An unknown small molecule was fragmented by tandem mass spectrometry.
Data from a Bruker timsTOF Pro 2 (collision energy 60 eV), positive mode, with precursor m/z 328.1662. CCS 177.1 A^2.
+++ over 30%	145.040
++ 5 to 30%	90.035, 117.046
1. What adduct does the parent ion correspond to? [M+H]+
2. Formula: C18H21N3O3
3. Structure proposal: COC(=O)C12CCCCC1CN(C(=O)c1cnn3ccccc13)C2
